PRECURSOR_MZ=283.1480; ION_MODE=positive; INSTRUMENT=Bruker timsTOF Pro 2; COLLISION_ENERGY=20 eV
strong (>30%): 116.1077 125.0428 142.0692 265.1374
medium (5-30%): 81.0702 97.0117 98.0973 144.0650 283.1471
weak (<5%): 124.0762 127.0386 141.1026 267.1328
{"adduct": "[M+H]+", "neutral_losses": "H2O (water) to 265.1374", "formula": "C14H22N2O2S", "smiles": "CC(CNC(=O)NCC1CCC(O)C1)c1ccsc1"}
